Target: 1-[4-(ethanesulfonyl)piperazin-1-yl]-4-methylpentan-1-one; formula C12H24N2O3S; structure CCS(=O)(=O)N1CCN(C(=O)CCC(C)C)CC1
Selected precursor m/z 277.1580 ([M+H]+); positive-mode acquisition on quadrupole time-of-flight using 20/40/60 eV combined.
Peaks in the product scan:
79.0543 5 C6H7+
81.0700 27 C6H9+
85.0761 19 C4H9N2+
86.0838 11 C4H10N2+
99.0807 8 C6H11O+
179.0856 100 C6H15N2O2S+
181.0817 6
277.1585 7 C12H25N2O3S+
Collision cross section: 162.1
